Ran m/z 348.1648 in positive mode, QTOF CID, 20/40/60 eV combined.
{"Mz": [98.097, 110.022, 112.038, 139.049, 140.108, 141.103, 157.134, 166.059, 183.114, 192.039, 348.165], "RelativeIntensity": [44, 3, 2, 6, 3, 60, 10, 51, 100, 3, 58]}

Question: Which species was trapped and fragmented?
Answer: [M+H]+
Question: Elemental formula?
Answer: C14H20F3N5O2
Question: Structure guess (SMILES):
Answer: CC(=O)N1CCC(CNC(=O)Nc2cnn(CC(F)(F)F)c2)CC1
